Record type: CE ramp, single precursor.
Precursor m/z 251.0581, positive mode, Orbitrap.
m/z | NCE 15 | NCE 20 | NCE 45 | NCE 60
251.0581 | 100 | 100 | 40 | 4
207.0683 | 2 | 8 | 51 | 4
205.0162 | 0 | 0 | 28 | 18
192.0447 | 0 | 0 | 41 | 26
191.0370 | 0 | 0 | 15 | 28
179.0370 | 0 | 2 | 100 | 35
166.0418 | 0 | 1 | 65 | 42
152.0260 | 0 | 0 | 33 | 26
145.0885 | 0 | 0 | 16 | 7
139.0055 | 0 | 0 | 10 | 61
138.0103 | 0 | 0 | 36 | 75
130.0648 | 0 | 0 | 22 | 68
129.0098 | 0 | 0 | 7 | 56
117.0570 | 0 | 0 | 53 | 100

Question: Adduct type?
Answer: [M+H]+
Question: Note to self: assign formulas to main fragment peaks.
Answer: 207.0683 C11H12ClN2+, 205.0162 C10H6ClN2O+, 192.0447 C10H9ClN2+, 191.0370 C10H8ClN2+, 179.0370 C9H8ClN2+
Question: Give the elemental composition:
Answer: C12H11ClN2O2
Question: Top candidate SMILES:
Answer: CCc1c(C(=O)O)cnn1-c1ccc(Cl)cc1
Question: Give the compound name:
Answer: 1-(4-chlorophenyl)-5-ethyl-1H-pyrazole-4-carboxylic acid
